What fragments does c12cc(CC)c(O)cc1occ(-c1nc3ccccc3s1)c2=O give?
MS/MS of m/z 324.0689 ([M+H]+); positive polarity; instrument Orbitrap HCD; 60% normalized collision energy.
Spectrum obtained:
{109.0105, 13};
{160.0213, 100};
{165.0545, 14};
{253.0553, 14};
{280.0427, 39};
{281.0504, 68};
{309.0452, 78};
{324.0684, 72}
